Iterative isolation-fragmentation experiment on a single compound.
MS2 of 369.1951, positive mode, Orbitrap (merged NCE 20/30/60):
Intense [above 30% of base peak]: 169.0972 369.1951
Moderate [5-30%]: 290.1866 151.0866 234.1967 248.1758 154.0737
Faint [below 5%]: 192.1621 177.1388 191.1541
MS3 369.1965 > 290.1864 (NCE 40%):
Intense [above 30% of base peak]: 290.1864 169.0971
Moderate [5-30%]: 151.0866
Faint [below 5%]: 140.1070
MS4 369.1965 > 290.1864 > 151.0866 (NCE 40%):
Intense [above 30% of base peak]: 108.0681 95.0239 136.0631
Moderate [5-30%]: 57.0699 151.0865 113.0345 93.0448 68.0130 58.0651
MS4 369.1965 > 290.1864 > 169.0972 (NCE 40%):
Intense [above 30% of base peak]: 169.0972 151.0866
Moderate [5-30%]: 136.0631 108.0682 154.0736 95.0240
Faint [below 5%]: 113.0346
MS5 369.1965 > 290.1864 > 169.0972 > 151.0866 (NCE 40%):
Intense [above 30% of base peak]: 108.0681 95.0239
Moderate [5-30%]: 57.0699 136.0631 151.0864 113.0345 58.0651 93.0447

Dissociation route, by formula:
C17H29N4O3S+ -(CH5NOS)-> C16H24N3O2+ -(C8H13NO)-> C8H11N2O+
Adduct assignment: [M+H]+
Molecular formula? C17H28N4O3S
Enter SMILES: CC(C)(C)c1[nH]cnc1C(=O)N1CCOC2(CCS(=O)(=NC)CC2)C1
